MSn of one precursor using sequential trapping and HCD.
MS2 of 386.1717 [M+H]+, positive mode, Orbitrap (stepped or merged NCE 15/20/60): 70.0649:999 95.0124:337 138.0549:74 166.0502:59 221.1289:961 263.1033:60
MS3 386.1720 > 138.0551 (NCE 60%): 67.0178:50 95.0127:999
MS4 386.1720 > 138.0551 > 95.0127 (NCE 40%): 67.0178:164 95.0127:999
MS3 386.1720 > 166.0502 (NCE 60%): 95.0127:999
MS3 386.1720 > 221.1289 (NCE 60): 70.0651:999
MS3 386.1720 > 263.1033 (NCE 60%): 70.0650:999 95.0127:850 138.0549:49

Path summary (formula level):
C20H24N3O5+ -(C13H16N2O3)-> C7H8NO2+ -(C2H5N)-> C5H3O2+
C20H24N3O5+ -(C12H16N2O2)-> C8H8NO3+
C20H24N3O5+ -(C8H7NO3)-> C12H17N2O2+
C20H24N3O5+ -(C7H9NO)-> C13H15N2O4+
Formula: C20H23N3O5
Smiles: COc1ccc(NC(=O)C2CCCN2C(=O)C(C)NC(=O)c2ccco2)cc1
